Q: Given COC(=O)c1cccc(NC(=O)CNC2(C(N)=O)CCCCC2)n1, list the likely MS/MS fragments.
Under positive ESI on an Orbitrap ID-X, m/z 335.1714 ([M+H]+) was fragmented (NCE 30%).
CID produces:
strong (>30%): 153.066 [C7H9N2O2+] 193.061 [C9H9N2O3+] 290.150 [C15H20N3O3+] 138.091 [C8H12NO+]
medium (5-30%): 225.114 98.096 [C6H12N+] 139.050 [C6H7N2O2+] 233.129
weak (<5%): 272.140 [C15H18N3O2+] 83.085 [C6H11+] 110.096 [C7H12N+] 155.118 [C8H15N2O+] 127.123 [C7H15N2+] 55.054 [C4H7+]
